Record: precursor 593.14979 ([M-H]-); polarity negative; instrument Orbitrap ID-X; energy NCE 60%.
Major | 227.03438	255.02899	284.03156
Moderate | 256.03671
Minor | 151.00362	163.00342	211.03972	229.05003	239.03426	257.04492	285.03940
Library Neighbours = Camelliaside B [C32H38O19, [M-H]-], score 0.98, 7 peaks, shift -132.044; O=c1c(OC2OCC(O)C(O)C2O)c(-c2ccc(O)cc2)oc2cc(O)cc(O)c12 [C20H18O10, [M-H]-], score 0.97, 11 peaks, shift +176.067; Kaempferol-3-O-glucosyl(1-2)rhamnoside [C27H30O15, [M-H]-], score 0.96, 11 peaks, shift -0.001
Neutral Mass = 594.1585
Candidate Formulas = C33H33ClFO3PS (+1.7 ppm), C20H31Cl2F3N6O7 (-2.1 ppm), C27H30O15 (-2.4 ppm); 449 CHNOPSFCl formulas within 5 ppm
Formula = C27H30O15
Precursor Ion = C27H29O15-
Fragments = 285.03940 C15H9O6-; 284.03156 C15H8O6-; 256.03671 C14H8O5-; 255.02899 C14H7O5-
Class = Flavonoid glycosides
Np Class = Shikimates and Phenylpropanoids / Flavonoids
Groups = phenol, alcohol, glycoside, benzene ring
Name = kaempferol 3-neohesperidoside
Smiles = CC1OC(OC2C(Oc3c(-c4ccc(O)cc4)oc4cc(O)cc(O)c4c3=O)OC(CO)C(O)C2O)C(O)C(O)C1O
Reported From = Ginkgo biloba, Clitoria ternatea, Allium ursinum, among others
